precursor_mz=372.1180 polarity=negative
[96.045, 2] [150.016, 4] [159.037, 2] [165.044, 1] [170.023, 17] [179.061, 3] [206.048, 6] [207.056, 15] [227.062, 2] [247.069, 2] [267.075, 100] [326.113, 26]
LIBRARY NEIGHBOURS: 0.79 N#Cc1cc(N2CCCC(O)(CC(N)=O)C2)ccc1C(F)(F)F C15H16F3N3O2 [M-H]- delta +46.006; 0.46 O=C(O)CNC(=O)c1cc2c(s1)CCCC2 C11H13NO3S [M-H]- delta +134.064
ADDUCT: [M+HCOO]-
FORMULA: C15H16F3N3O2
RDBE: 8
SMILES: N#Cc1ccc(N2CCCC(O)(CC(N)=O)C2)c(C(F)(F)F)c1
INSTRUMENT: Bruker timsTOF Pro 2
COLLISION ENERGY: stepped 20/40/60 eV
CCS: 177.2
